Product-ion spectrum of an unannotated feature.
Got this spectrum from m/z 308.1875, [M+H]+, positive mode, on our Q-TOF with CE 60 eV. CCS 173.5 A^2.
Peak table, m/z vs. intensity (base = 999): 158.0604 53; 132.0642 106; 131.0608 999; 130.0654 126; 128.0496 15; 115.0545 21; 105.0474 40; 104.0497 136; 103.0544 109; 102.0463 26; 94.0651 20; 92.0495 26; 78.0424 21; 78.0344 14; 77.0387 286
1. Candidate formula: C18H21N5
2. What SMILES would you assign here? c1cncc(CN2CCN(Cc3cccc4cn[nH]c34)CC2)c1
